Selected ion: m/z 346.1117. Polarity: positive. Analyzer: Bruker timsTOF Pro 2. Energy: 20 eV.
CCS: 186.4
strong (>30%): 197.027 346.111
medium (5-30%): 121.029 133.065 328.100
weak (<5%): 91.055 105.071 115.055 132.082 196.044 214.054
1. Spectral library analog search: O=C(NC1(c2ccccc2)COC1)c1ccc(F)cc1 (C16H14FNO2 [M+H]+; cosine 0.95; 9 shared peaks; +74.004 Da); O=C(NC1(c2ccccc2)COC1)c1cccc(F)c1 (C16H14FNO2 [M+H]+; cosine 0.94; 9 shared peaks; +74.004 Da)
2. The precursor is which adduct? [M+H]+
3. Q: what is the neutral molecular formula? C18H19NO4S
4. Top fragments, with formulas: 328.100 C18H18NO3S+, 214.054 C9H12NO3S+, 197.027 C9H9O3S+, 133.065 C9H9O+, 91.055 C7H7+
5. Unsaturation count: 10
6. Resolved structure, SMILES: CCS(=O)(=O)c1ccc(C(=O)NC2(c3ccccc3)COC2)cc1
